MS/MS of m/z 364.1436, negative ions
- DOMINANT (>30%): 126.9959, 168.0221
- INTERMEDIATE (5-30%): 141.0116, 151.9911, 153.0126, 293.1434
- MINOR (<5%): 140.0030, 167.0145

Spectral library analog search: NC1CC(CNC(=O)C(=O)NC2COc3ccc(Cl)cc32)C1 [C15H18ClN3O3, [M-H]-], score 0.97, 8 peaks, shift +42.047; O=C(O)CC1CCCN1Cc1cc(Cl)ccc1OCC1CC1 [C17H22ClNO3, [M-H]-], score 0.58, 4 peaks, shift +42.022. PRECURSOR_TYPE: [M-H]-. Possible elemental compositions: C10H26Cl2FN7O2 (-0.1 ppm), C18H24ClN3O3 (+0.7 ppm), C12H27F3N3O2PS (-1.4 ppm), C16H20F5N3O (-4.9 ppm), C11H20F5N5O3 (+6.2 ppm); 72 CHNOPSFCl formulas within 10 ppm. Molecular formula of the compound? C18H24ClN3O3. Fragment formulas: 293.1434 C16H22ClN2O-, 168.0221 C8H7ClNO-, 153.0126 C8H6ClO-, 141.0116 C7H6ClO-, 126.9959 C6H4ClO-. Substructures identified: amide; secondary amine; benzene ring; piperidine; aryl chloride. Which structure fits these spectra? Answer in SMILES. O=C(NCCCC1CCNCC1)C(=O)NC1COc2ccc(Cl)cc21. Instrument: Bruker timsTOF Pro 2. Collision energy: 40 eV. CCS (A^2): 191.1.
